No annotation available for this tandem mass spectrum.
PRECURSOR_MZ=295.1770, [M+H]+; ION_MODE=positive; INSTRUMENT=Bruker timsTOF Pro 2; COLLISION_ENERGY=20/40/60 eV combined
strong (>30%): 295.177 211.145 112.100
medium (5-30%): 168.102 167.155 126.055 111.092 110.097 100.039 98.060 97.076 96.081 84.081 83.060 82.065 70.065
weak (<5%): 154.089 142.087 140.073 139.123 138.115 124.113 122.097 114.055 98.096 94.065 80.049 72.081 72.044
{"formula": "C14H22N4O3", "smiles": "Cc1nc(CN2CCCN(C3CC(C)OC3=O)CC2)no1"}
